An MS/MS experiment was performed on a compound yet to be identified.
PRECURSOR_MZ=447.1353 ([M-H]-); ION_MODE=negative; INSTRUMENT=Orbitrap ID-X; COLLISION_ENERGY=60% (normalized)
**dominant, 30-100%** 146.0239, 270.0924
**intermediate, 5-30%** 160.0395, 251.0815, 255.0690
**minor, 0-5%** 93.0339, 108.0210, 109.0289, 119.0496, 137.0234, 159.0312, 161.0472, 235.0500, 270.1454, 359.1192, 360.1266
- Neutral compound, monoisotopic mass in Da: 448.1435
- Which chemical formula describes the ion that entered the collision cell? C25H20FN2O5-
- Determine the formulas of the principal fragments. 160.0395 C9H6NO2-, 146.0239 C8H4NO2-
- What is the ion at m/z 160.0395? C9H6NO2-
- what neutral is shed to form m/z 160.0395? C16H14FNO3
- Top-ranked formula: C25H21FN2O5
- What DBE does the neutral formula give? 16
- Substructure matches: amide, lactam, benzene ring, aryl fluoride
- Suggested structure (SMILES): O=C(COc1cccc2c1CCN(Cc1ccc(F)cc1)C2=O)Nc1ccc2c(c1)OCO2
